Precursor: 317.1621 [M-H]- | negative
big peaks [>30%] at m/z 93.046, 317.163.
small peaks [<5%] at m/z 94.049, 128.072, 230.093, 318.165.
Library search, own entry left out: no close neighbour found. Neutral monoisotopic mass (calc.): 318.1692. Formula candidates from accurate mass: C16H22N4O3 (+0.6 ppm), C11H23ClN8O (+3.3 ppm), C16H27FO3S (+9.1 ppm); 23 CHNOPSFCl formulas within 10 ppm. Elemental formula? C16H22N4O3. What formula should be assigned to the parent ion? C16H21N4O3-. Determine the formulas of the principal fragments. 128.072 C6H10NO2-, 93.046 C5H5N2-. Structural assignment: O=C(Nc1ccncc1)N1CCCC(C(=O)N2CCOCC2)C1. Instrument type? Bruker timsTOF Pro 2. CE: 20/40/60 eV combined. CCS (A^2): 175.6.
